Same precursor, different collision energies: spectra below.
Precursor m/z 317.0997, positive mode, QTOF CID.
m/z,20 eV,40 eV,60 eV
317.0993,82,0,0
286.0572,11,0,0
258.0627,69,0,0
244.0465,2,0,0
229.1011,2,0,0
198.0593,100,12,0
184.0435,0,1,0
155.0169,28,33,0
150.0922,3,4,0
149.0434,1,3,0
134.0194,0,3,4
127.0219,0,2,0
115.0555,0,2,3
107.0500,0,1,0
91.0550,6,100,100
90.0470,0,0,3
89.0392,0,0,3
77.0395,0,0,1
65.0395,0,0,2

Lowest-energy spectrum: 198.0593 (C9H12NO2S+) on top. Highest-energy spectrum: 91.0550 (C7H7+) on top.
Adduct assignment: [M+H]+
Fragment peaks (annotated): 286.0572 C12H16NO3S2+; 258.0627 C11H16NO2S2+; 198.0593 C9H12NO2S+; 155.0169 C7H7O2S+; 91.0550 C7H7+
Which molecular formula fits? C13H20N2O3S2
Canonical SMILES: CNC(=O)C(C)SCc1cccc(S(=O)(=O)N(C)C)c1
